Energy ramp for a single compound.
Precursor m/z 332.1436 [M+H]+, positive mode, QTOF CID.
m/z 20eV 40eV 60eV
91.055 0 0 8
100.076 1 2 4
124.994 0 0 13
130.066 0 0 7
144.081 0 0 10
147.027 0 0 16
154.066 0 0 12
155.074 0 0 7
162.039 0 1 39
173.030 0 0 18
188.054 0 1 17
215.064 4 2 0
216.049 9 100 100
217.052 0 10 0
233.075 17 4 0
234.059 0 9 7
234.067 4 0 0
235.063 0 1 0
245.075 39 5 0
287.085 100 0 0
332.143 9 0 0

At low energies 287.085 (C15H15N2O2S+) dominates the spectrum; 216.049 (C12H10NOS+) does so at high energies.
1. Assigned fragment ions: 287.085 C15H15N2O2S+, 245.075 C13H13N2OS+, 233.075 C12H13N2OS+, 216.049 C12H10NOS+, 188.054 C11H10NS+, 124.994 C5H3NOS+
2. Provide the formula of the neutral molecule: C17H21N3O2S
3. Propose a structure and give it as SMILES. c1ccccc1CCc1nc(C(=O)NCCC(=O)N(C)C)cs1
4. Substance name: N,N-dimethyl-3-{[2-(2-phenylethyl)-1,3-thiazol-4-yl]formamido}propanamide
